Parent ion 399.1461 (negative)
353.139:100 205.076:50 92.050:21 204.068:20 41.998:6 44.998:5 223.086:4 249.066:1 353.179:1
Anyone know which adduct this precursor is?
[M+HCOO]-
Write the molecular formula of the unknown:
C22H18N4O
Fragment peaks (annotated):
92.050 C6H6N-; 41.998 CNO-
What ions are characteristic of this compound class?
41.998 = cyanate
Which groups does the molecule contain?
amide, benzene ring, pyridine
Putative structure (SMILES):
O=C(NCCc1ccncc1)c1cc(-c2ccncc2)nc2ccccc12
Instrument:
Orbitrap ID-X
Which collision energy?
stepped or merged NCE 15/20/60
